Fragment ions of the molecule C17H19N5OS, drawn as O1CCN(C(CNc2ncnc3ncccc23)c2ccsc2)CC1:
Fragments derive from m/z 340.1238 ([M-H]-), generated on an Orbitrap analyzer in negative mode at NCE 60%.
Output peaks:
Tall [30-100%] at m/z 145.051 / 158.059.
Medium [5-30%] at m/z 118.040.
